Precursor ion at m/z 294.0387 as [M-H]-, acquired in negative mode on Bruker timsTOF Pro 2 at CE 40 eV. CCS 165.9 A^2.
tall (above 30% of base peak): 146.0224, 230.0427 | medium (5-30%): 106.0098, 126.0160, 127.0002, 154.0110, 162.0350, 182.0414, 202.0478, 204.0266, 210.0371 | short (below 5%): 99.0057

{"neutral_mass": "295.0456", "candidate_formulas": "C14H8F3NO3 (+1.2 ppm), C7H16F2NO5PS (+1.7 ppm), C11H18ClNO2S2 (-2.6 ppm), C11H9F4NO4 (-2.7 ppm), C12H8ClF2N5 (+8.0 ppm); 59 CHNOPSFCl formulas within 10 ppm", "formula": "C14H8F3NO3", "fragments": "230.0427 C13H6F2NO-, 202.0478 C12H6F2N-, 146.0224 C6H3F3N-", "smiles": "O=C(O)c1cccc(C(=O)Nc2cc(F)c(F)cc2F)c1", "name": "3-[(2,4,5-trifluorophenyl)carbamoyl]benzoic acid"}
